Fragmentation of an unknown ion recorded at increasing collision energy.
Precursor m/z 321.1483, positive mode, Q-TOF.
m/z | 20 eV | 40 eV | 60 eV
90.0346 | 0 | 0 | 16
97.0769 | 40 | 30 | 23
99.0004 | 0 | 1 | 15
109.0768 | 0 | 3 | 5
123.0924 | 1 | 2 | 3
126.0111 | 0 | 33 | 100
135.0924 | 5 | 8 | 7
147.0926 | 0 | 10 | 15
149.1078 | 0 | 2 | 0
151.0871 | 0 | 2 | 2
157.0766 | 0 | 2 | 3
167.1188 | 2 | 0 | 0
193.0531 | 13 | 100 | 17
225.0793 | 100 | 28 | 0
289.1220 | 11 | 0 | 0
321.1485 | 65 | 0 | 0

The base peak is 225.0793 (C11H14ClN2O+) when the collision energy is low and 126.0111 (C6H5ClN+) when it is high.
Question: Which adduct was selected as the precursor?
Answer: [M+H]+
Question: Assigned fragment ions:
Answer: 289.1220 C15H18ClN4+; 225.0793 C11H14ClN2O+; 193.0531 C10H10ClN2+; 126.0111 C6H5ClN+; 97.0769 C5H9N2+; 90.0346 C6H4N+
Question: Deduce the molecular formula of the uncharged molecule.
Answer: C16H21ClN4O
Question: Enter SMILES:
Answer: COC1CC(c2nc(C)c(C)[nH]2)N(Cc2ccncc2Cl)C1
